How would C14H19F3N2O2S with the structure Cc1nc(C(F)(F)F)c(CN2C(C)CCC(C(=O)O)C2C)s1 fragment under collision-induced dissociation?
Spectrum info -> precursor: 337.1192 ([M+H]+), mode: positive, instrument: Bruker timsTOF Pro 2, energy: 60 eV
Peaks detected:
mass       norm. int. annotation
================================
68.980     6
68.995     3          CF3+
69.988     4
88.986     98
95.010     14
96.081     2          C6H10N+
112.113    5          C7H14N+
112.967    27
116.031    3
118.976    6
130.013    19         C5H5FNS+
131.972    4
136.037    68
138.983    59
160.003    5
180.009    100        C6H5F3NS+
